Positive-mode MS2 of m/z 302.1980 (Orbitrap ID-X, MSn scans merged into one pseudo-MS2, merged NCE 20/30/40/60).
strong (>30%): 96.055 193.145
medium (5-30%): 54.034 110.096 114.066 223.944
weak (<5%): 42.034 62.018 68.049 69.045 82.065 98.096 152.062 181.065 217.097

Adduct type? [M+H]+. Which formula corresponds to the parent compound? C16H23N5O. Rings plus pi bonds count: 8. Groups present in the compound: tertiary amine; pyridine; piperidine. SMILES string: c1cc(OCC2CCN(Cc3ncnn3C)CC2)cc(C)n1.
